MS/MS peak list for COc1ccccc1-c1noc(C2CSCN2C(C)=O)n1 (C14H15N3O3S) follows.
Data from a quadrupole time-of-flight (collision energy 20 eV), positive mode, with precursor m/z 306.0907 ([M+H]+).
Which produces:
strong (>30%): 88.022 130.033 264.081
medium (5-30%): 149.072 158.028
weak (<5%): 177.067 235.054 306.092
